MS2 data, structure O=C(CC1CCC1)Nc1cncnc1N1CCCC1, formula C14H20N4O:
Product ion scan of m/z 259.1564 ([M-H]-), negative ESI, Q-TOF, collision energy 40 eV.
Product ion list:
over 30% | 94.0416 [C4H4N3-] / 119.0365 [C5H3N4-] / 135.0679 [C6H7N4-] / 163.0995 / 185.0824 [C10H9N4-] / 231.1255 / 259.1572
5 to 30% | 92.0265 / 109.0521 [C4H5N4-] / 133.0514 [C6H5N4-] / 160.0498 [C8H6N3O-] / 161.0815 [C8H9N4-] / 189.0760 [C9H9N4O-] / 213.1139 [C12H13N4-]
up to 5% | 108.0563 [C5H6N3-] / 159.0673 [C8H7N4-] / 190.0834 [C9H10N4O-]
Collision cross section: 166.8
